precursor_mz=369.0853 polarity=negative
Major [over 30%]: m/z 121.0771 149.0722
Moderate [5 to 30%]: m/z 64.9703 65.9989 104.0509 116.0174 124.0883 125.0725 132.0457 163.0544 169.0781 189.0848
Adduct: [M-H]-
Neutral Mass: 370.0923
Candidate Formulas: C12H17F3N4O4S (+0.9 ppm), C11H15N8O5P (+6.1 ppm), C11H20Cl2F4N4O (-6.6 ppm), C14H15F5N2O4 (-7.1 ppm), C9H21ClF2N4O5S (+9.9 ppm); 141 CHNOPSFCl formulas within 10 ppm
Formula: C12H17F3N4O4S
Fragments: 189.0848 C8H11F2N2O-, 169.0781 C8H10FN2O-, 121.0771 C7H9N2-, 104.0509 C7H6N-, 64.9703 HO2S-
Groups: amide; sulfonamide; piperidine; trifluoromethyl
Smiles: Cc1onc(N)c1S(=O)(=O)NC1CCN(C(=O)CC(F)(F)F)CC1
Name: 3-amino-5-methyl-N-[1-(3,3,3-trifluoropropanoyl)piperidin-4-yl]-1,2-oxazole-4-sulfonamide
Instrument: Bruker timsTOF Pro 2
Collision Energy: 60 eV
Ccs: 178.5
